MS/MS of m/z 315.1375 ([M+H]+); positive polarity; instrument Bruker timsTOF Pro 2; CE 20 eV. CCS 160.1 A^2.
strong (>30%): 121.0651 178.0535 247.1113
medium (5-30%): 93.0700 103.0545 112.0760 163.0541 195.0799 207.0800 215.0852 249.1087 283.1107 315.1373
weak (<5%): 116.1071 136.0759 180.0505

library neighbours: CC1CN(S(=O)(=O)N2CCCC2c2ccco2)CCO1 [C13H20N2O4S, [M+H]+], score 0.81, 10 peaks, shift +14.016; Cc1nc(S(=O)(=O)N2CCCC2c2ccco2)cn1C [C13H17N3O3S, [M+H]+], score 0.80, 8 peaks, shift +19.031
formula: C14H22N2O4S
smiles: COC1CCCN(S(=O)(=O)N2CCCC2c2ccco2)C1
